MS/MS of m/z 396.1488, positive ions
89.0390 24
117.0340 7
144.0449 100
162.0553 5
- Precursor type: [M+H]+
- What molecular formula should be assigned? C22H22ClN3O2
- Substructures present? amide; tertiary amine; benzene ring; pyridine; pyrrolidine; aryl chloride
- Enter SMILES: O=C(NCC(c1ccccc1Cl)N1CCCC1)c1cc2ccccc2c(=O)[nH]1
- Identify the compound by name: N-[2-(2-chlorophenyl)-2-(pyrrolidin-1-yl)ethyl]-1-oxo-1,2-dihydroisoquinoline-3-carboxamide
- Which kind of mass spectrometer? Bruker timsTOF Pro 2
- CE: 60 eV
- CCS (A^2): 196.4
